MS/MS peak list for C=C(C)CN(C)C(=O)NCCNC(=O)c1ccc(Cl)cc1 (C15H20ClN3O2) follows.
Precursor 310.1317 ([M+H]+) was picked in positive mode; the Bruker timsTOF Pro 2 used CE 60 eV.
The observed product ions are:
74.015 4 C6H2+
75.023 12 C6H3+
84.081 8 C5H10N+
86.096 7 C5H12N+
111.000 100 C6H4Cl+
112.076 3 C6H10NO+
138.995 60 C7H4ClO+
Ion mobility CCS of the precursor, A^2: 176.6
